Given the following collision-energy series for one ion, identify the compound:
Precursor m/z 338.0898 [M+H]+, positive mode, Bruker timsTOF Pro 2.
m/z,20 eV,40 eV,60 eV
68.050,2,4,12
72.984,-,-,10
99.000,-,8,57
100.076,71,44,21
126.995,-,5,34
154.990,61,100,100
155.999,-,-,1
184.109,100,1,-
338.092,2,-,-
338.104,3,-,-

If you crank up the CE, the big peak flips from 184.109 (C8H14N3O2+) to 154.990 (C7H4ClO2+).
- Fragment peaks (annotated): 184.109 C8H14N3O2+, 154.990 C7H4ClO2+, 126.995 C6H4ClO+, 100.076 C5H10NO+, 99.000 C5H4Cl+, 68.050 C4H6N+
- Formula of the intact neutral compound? C15H16ClN3O4
- Structure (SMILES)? COC1CC(c2nc(C)no2)N(C(=O)c2ccc(Cl)cc2O)C1
- Name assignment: 5-chloro-2-[(2R,4S)-4-methoxy-2-(3-methyl-1,2,4-oxadiazol-5-yl)pyrrolidine-1-carbonyl]phenol
